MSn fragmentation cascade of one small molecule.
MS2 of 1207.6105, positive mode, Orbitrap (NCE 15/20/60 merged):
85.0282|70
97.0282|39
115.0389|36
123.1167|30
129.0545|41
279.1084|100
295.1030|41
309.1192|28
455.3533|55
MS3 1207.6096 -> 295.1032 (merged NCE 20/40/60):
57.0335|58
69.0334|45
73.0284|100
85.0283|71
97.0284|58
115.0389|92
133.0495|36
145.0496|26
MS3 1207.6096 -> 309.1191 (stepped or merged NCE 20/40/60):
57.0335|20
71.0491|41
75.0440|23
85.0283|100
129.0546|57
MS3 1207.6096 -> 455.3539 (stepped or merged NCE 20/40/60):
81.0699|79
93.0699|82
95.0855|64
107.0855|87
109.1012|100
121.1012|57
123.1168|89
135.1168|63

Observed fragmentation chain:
C58H95O26+ -(C28H48O23)-> C30H47O3+
adduct: [M+H]+
formula: C58H94O26
class: Triterpenoids
smiles: CC(C)=CC1CC(C)(O)C2C3CCC4C5(C)CCC(OC6OCC(O)C(OC7OC(COC8OC(CO)C(O)C(O)C8O)C(O)C(O)C7OC7OCC(O)C(O)C7O)C6OC6OC(C)C(O)C(O)C6O)C(C)(C)C5CCC4(C)C34COC2(C4)O1
name: Jujuboside A
